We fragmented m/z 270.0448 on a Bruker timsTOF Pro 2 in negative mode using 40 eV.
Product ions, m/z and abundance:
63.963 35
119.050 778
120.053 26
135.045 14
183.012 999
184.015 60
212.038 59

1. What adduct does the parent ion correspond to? [M-H]-
2. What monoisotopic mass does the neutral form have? 271.0514
3. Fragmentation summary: 212.038 C9H10NO3S-, 183.012 C8H7O3S-, 119.050 C8H7O-
4. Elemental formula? C11H13NO5S
5. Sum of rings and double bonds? 6
6. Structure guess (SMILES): CN(CC(=O)O)S(=O)(=O)c1ccc2c(c1)CCO2
